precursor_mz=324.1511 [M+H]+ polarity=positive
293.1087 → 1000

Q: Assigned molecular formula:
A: C19H18FN3O
Q: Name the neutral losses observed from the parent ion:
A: CH5N (methylamine) to 293.1087
Q: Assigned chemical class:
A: Indoles
Q: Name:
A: Rucaparib
Q: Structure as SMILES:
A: CNCc1ccc(-c2[nH]c3cc(F)cc4c3c2CCNC4=O)cc1
Q: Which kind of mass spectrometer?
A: Orbitrap ID-X
Q: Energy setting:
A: 20% (normalized)
